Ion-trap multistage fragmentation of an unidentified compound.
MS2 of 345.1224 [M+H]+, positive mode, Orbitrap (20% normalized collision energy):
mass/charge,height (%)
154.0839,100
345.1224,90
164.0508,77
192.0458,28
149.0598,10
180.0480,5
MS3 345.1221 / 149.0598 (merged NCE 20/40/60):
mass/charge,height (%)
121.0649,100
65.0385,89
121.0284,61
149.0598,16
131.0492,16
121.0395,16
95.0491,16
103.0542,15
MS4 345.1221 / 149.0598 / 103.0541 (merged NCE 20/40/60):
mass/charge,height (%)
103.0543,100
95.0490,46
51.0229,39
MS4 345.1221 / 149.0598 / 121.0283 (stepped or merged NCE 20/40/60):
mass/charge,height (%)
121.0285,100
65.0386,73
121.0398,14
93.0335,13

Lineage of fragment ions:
C16H17F4N2O2+, minus C7H8F4N2 gives C9H9O2+, minus CH2O2 gives C8H7+
C16H17F4N2O2+, minus C7H8F4N2 gives C9H9O2+, minus C2H4 gives C7H5O2+
formula: C16H16F4N2O2
smiles: O=C1Nc2ccc(F)cc2C1CC(=O)N1CCCC(C(F)(F)F)C1
